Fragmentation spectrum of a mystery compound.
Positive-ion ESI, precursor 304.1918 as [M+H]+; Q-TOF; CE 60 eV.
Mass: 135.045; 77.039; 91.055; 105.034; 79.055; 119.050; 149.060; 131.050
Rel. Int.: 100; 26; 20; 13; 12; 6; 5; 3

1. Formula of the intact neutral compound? C18H25NO3
2. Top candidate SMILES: c1(CCC(=O)N2CCCCC2CCC)cccc2c1OCO2
3. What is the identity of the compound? 3-(1,3-dioxaindan-4-yl)-1-(2-propylpiperidin-1-yl)propan-1-one
